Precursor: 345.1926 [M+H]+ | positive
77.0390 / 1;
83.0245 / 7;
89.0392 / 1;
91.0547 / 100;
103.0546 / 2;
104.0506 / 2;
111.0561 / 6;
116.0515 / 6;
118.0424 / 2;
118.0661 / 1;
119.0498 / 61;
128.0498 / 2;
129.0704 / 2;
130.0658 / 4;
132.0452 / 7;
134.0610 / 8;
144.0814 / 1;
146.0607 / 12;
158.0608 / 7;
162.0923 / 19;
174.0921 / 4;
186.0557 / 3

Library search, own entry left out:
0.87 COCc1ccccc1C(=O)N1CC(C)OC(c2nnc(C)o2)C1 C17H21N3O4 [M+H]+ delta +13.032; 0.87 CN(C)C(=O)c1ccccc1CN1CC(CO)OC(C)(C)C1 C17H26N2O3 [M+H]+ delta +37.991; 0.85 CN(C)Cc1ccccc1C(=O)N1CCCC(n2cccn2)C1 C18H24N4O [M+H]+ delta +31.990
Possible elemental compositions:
C10H26ClFN8O2 (+0.6 ppm), C9H26FN8O3P (+1.1 ppm), C18H24N4O3 (+1.4 ppm), C10H28N6O5S (+3.3 ppm), C16H31F3S2 (+9.9 ppm); 44 CHNOPSFCl formulas within 10 ppm
What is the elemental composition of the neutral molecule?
C18H24N4O3
Rings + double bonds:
9
Output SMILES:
C1(C)CN(Cc2ccccc2C(=O)N(C)C)CC(c2nc(C)no2)O1
Instrument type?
Bruker timsTOF Pro 2
CE:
60 eV
CCS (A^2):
186.5
